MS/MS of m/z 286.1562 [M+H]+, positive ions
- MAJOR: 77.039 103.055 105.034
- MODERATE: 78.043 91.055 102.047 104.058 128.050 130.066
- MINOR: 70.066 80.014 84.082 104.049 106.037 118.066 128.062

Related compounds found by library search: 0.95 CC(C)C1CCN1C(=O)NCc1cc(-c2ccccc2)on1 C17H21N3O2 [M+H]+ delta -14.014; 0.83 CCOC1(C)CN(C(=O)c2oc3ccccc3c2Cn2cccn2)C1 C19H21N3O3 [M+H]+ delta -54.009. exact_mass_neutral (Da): 285.1477. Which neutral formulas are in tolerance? C14H24NO3P (-1.6 ppm), C16H19N3O2 (+4.2 ppm), C13H23ClF3N (+6.4 ppm), C13H20F5N (-9.4 ppm), C9H16FN9O (+9.6 ppm); 22 CHNOPSFCl formulas within 10 ppm. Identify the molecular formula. C16H19N3O2. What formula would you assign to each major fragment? 130.066 C9H8N+, 128.050 C9H6N+, 84.082 C5H10N+, 80.014 C4H2NO+, 77.039 C6H5+. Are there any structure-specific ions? 77.039 = phenyl. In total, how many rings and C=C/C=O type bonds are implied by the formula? 9. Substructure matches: urea, benzene ring. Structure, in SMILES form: c1ccc(-c2cc(CNC(=O)N3CCC3CC)no2)cc1. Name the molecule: 2-ethyl-N-[(5-phenyl-1,2-oxazol-3-yl)methyl]azetidine-1-carboxamide. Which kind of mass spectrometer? Bruker timsTOF Pro 2. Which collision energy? 60 eV.
